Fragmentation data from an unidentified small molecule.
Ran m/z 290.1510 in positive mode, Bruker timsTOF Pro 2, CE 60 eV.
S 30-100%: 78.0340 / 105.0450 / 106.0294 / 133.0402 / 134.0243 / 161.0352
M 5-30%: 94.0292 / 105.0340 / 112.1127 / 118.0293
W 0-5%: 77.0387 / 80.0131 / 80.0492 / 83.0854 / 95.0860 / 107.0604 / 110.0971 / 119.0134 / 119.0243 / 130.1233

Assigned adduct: [M+H]+. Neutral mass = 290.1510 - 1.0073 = 289.1437 Da.
Within 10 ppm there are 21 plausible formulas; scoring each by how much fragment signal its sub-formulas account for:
C8H19N9OS +1.4 ppm, 39%
C15H19N3O3 +3.7 ppm, 99%
C9H20N7O2P +7.3 ppm, 39%
C10H17F2N7O -8.8 ppm, 39%
On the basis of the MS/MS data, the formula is C15H19N3O3 (+3.7 ppm; 8 rings and double bonds).
Top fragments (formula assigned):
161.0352 C8H5N2O2+, loss of C7H15NO
133.0402 C7H5N2O+, loss of C8H15NO2
130.1233 C7H16NO+, loss of C8H4N2O2
118.0293 C7H4NO+, loss of C8H16N2O2
112.1127 C7H14N+, loss of C8H6N2O3
105.0450 C6H5N2+, loss of C9H15NO3
105.0340 C7H5O+, loss of C8H15N3O2
94.0292 C5H4NO+, loss of C10H16N2O2
78.0340 C5H4N+, loss of C10H16N2O3
The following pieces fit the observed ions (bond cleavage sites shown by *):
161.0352 *C(=O)c1cc(-c2ccoc2)n[nH]1
133.0402 *c1cc(-c2ccoc2)n[nH]1
130.1233 *N1CC(C)C(C)(CO)C1
112.1127 *CC1(C)CN(*)CC1C
Identified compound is {1-[3-(furan-3-yl)-1H-pyrazole-5-carbonyl]-3,4-dimethylpyrrolidin-3-yl}methanol; C15H19N3O3; CC1CN(C(=O)c2cc(-c3ccoc3)n[nH]2)CC1(C)CO
